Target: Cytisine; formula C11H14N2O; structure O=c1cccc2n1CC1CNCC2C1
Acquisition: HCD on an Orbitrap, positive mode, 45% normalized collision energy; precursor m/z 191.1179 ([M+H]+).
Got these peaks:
30-100%	148.0756	44.0495
5-30%	191.1178	162.0913
0-5%	82.0650	133.0522	134.0600	120.0807	146.0601	147.0679
